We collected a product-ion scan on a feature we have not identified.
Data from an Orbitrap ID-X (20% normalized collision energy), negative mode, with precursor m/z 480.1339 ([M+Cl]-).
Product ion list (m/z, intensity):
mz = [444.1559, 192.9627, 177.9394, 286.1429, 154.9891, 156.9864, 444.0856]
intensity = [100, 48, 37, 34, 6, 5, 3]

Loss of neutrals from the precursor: ClH (hydrogen chloride) to 444.1559
Best-fit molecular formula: C24H28ClNO5
Annotation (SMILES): COc1cc(C2C(C(=O)OC3CCCCC3)=C(C)NC3=C2C(=O)CCC3)cc(Cl)c1O
Identify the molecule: cyclohexyl 4-(3-chloro-4-hydroxy-5-methoxyphenyl)-2-methyl-5-oxo-1,4,5,6,7,8-hexahydroquinoline-3-carboxylate
